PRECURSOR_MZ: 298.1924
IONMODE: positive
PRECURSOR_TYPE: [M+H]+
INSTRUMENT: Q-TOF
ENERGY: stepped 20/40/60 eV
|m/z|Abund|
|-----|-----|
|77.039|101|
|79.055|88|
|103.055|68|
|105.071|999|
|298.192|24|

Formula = C18H23N3O
Smiles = Cc1cccc(Cn2nc(C(C)(C)C)c(CCC#N)c2O)c1
